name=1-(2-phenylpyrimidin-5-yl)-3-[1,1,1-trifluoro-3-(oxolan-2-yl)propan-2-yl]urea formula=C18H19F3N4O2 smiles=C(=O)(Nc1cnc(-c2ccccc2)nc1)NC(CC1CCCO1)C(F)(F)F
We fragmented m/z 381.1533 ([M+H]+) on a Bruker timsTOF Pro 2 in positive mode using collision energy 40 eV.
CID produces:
172.0873 (8.1) = C10H10N3+ | 198.0668 (100.0)
CCS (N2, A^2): 192.2
